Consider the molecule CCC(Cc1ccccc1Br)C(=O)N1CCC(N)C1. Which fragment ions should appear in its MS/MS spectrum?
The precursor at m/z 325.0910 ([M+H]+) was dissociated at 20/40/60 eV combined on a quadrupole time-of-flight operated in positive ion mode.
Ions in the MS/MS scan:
s (> 30 %): 168.966 [C7H6Br+]
m (5–30 %): 87.092 [C4H11N2+], 90.047 [C7H6+], 211.013 [C10H12Br+], 325.092 [C15H22BrN2O+]
w (≤ 5 %): 70.066 [C4H8N+], 89.039 [C7H5+]
